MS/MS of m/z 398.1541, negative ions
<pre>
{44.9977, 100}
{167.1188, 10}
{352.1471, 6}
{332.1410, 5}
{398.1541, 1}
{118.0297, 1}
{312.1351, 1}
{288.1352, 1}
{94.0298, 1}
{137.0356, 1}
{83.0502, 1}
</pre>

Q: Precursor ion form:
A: [M+HCOO]-
Q: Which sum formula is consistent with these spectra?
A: C17H21F2N3O3
Q: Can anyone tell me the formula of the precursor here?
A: C18H22F2N3O5-
Q: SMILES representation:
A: c1(C(=O)N2CCCC(C(=O)NC3CC3)C2)cccnc1OCC(F)F
Q: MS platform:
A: Orbitrap ID-X, MSn scans merged into one pseudo-MS2
Q: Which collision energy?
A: NCE 15/20/40/60 merged
